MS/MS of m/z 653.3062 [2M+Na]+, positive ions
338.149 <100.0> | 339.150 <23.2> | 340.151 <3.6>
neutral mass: 315.1583
formula: C17H21N3O3
fragments: 338.149 C17H21N3NaO3+
rdbe: 9
instrument: Bruker timsTOF Pro 2
collision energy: 40 eV
ccs: 250.8
